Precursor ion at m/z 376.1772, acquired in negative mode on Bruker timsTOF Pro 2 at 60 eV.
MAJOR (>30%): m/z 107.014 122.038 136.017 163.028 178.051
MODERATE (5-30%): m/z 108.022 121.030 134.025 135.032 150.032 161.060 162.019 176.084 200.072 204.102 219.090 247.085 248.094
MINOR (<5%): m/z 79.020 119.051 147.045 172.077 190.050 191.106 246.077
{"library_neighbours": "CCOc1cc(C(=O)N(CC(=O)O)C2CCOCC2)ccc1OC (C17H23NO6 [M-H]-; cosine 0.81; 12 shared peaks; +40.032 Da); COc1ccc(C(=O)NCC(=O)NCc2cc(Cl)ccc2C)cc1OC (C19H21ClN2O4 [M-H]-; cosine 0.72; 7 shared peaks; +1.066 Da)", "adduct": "[M-H]-", "formula": "C20H27NO6", "fragments": "178.051 C9H8NO3-, 136.017 C7H4O3-, 122.038 C7H6O2-, 108.022 C6H4O2-, 107.014 C6H3O2-", "groups": "carboxylic acid; amide; methoxy; benzene ring", "smiles": "COc1cc(C(=O)N(CC(=O)O)C2CCOCC2)ccc1OC1CCCC1"}
